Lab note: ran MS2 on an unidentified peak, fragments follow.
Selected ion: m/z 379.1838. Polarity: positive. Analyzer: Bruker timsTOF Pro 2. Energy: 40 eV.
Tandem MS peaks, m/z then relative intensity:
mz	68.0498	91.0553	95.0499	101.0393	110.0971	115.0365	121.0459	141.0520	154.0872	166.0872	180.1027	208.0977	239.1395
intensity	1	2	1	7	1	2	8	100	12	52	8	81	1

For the [M+H]+ case the neutral comes to 379.1838 - 1.0073 = 378.1765 Da.
81 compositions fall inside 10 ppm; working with C20H24F2N2O3 (+2.7 ppm; RDBE 9).
My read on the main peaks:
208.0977 C11H14NO3+, loss of C9H11F2N
141.0520 C8H7F2+, loss of C12H18N2O3
Bond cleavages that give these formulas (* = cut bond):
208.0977 *C(=O)CCN1C(=O)C2CCCCC2C1=O
141.0520 *C(C)c1ccc(F)c(F)c1
Pretty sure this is CC(c1ccc(F)c(F)c1)N(C)C(=O)CCN1C(=O)C2CCCCC2C1=O - formula checks out as C20H24F2N2O3.
